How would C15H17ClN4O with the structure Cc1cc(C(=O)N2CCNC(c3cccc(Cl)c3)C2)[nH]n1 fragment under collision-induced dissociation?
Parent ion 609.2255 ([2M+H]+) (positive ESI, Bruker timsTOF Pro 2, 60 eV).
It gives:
> 30 %	152.083
5–30 %	108.056	109.040
Collision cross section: 244.1
